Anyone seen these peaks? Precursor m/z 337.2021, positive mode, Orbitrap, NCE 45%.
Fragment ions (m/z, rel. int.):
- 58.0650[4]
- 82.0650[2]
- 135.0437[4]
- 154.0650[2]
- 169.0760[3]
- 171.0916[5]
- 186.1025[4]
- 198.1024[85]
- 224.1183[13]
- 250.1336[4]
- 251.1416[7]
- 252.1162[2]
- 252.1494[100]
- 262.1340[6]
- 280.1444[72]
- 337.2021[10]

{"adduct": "[M+H]+", "formula": "C20H24N4O", "smiles": "Cc1ccccc1-c1ccc(N2CCC(C(=O)NC3CC3)CC2)nn1"}
